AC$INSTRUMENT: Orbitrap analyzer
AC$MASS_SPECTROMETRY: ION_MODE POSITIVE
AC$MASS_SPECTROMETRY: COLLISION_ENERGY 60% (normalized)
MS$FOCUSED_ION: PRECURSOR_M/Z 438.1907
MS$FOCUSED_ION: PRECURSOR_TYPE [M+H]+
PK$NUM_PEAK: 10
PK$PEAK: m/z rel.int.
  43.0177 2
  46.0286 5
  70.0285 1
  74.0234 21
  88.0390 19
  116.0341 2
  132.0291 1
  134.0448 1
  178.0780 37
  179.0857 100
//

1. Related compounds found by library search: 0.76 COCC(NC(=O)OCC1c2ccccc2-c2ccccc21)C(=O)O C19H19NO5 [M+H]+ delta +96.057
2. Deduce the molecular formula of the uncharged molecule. C25H27NO6
3. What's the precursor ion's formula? C25H28NO6+
4. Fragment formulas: 179.0857 C14H11+, 178.0780 C14H10+, 88.0390 C3H6NO2+, 74.0234 C2H4NO2+, 46.0286 CH4NO+
5. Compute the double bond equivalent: 13
6. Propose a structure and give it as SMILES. O=C(CC(NC(=O)OCC1c2ccccc2-c2ccccc21)C(=O)O)OC1CCCCC1
7. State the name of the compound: Fmoc-Asp(OcHex)-OH
